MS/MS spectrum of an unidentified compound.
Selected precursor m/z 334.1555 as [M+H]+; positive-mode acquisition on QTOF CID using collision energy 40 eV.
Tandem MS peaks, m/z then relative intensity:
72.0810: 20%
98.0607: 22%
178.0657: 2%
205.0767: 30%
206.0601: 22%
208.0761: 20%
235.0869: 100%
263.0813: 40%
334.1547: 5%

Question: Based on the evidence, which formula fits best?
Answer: C20H19N3O2
Question: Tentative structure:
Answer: c1cc(-c2ccccc2)cc2c(=O)[nH]c(CC(=O)N3CCCC3)nc12
Question: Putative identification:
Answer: 2-[2-oxo-2-(pyrrolidin-1-yl)ethyl]-6-phenyl-3,4-dihydroquinazolin-4-one
